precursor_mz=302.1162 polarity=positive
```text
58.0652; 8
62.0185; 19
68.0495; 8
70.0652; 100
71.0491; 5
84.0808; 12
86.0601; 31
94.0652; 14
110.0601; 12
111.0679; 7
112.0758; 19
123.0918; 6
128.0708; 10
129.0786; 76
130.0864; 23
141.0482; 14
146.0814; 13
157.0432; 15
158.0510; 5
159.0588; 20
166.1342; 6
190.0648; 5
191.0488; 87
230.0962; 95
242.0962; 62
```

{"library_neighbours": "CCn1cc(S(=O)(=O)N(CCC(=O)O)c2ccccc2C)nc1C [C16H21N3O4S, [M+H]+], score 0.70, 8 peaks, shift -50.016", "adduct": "[M+H]+", "neutral_mass": "301.1096", "candidate_formulas": "C12H19N3O4S (-2.3 ppm), C13H20NO5P (+3.4 ppm), C18H14F3N (+3.6 ppm), C16H11N7 (+4.4 ppm), C8H12F5N7 (+4.9 ppm); 22 CHNOPSFCl formulas within 5 ppm", "formula": "C12H19N3O4S", "smiles": "CC(C)c1ncc(S(=O)(=O)N(CCC(=O)O)C2CC2)[nH]1", "name": "3-[N-cyclopropyl-2-(propan-2-yl)-1H-imidazole-4-sulfonamido]propanoic acid", "instrument": "Orbitrap ID-X", "collision_energy": "30% (normalized)"}
